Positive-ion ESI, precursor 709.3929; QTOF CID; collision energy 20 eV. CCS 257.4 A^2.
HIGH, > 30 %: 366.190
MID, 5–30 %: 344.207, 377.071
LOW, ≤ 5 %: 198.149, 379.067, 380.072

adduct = [2M+Na]+
formula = C18H25N5O2
smiles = c1ccccc1-c1nnn(CCCC(=O)N2CCCC(CO)CC2)n1
